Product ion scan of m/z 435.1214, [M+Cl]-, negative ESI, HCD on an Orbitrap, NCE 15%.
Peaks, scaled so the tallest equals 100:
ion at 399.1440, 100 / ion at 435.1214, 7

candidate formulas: C17H21N8O2P (-1.3 ppm), C13H21ClF4N8 (+1.5 ppm), C15H24N6O5S (-2.2 ppm), C21H19F3N4O (+2.3 ppm), C13H18F2N10O3 (-2.9 ppm); 67 CHNOPSFCl formulas within 5 ppm
formula: C21H19F3N4O
neutral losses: ClH (hydrogen chloride) to 399.1440
smiles: Cc1nc(C(NC(=O)C2CC2c2ccc(C(F)(F)F)cc2)c2ccccc2)n[nH]1
name: N-[(5-methyl-1H-1,2,4-triazol-3-yl)(phenyl)methyl]-2-[4-(trifluoromethyl)phenyl]cyclopropane-1-carboxamide
